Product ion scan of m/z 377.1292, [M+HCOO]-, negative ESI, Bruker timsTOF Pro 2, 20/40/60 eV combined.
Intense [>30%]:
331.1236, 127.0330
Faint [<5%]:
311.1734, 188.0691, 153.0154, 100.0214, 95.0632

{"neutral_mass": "332.1307", "precursor_ion": "C17H21N4O4S-", "fragments": "331.1236 C16H19N4O2S-; 127.0330 C5H7N2S-", "neutral_losses": "CH2O2 (formic acid from the adduct) to 331.1236", "formula": "C16H20N4O2S", "rdbe": "9", "groups": "urea, pyridine, thiazole", "smiles": "C(NC(=O)NC(C)c1cscn1)c1ccc(OCC2CC2)nc1"}
